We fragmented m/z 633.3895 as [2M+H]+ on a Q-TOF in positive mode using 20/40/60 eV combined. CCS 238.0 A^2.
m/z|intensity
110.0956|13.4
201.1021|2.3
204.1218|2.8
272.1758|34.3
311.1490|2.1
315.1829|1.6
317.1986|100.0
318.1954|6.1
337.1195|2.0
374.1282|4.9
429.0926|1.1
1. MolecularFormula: C17H24N4O2
2. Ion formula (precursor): C34H49N8O4+
3. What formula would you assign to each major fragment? 317.1986 C17H25N4O2+; 272.1758 C16H22N3O+; 110.0956 C7H12N+
4. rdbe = 8
5. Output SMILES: n1ccc(C)c(C(=O)N2CCC(N3CCCC3C(N)=O)CC2)c1
